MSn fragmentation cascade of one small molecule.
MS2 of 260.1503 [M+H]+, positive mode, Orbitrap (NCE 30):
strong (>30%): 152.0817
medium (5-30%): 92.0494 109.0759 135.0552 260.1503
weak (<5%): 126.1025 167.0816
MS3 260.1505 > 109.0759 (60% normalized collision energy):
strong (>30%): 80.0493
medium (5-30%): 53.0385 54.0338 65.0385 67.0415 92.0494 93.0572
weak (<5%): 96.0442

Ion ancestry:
C13H18N5O+ -(C7H9N3O)-> C6H9N2+
Assigned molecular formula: C13H17N5O
Best-matching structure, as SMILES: Cc1nn(C)c(C)c1NC(=O)NCc1cccnc1
Name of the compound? 1-[(pyridin-3-yl)methyl]-3-(1,3,5-trimethyl-1H-pyrazol-4-yl)urea
